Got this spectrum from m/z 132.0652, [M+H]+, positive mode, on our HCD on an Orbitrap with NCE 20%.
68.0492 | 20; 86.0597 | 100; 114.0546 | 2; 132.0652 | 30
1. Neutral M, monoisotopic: 131.0582
2. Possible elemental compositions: C5H9NO3 (-2.4 ppm)
3. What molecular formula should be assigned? C5H9NO3
4. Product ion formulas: 86.0597 C4H8NO+, 68.0492 C4H6N+
5. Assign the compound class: Organic acids and derivatives > Carboxylic acids and derivatives > Amino acids, peptides, and analogues
6. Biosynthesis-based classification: Amino acids and Peptides / Small peptides / Aminoacids
7. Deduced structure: O=C(O)C1CC(O)CN1
8. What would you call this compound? L-Hydroxyproline
9. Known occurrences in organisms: Vicia faba, Caenorhabditis elegans, Homo sapiens
